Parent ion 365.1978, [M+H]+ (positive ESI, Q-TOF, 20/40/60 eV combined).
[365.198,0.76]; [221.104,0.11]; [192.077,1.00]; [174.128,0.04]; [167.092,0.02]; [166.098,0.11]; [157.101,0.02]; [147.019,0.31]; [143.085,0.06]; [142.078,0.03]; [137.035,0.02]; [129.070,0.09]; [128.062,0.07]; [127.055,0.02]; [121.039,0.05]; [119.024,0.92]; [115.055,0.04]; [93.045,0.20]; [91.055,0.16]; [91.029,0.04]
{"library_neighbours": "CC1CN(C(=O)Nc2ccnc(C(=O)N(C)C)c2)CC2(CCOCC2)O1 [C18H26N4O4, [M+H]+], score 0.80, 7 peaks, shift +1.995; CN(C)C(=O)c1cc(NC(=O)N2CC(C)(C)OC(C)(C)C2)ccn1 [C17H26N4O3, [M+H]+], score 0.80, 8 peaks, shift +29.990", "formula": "C21H24N4O2", "groups": "amide, urea, benzene ring, pyridine", "smiles": "c1ccccc1C1N(C(=O)Nc2ccnc(C(=O)N(C)C)c2)CC12CCC2"}
